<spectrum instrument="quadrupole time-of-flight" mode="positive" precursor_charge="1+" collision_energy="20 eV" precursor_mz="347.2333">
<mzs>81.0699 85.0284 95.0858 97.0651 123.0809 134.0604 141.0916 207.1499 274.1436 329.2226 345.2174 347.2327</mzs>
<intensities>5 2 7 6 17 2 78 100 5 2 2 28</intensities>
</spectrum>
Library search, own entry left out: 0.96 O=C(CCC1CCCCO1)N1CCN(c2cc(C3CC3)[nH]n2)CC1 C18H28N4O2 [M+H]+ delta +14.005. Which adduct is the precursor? [M+H]+. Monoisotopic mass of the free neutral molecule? 346.2256. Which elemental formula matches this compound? C20H30N2O3. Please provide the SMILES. CCC(C)NC(=O)c1ccc(NC(=O)CCC2CCCCO2)c(C)c1.
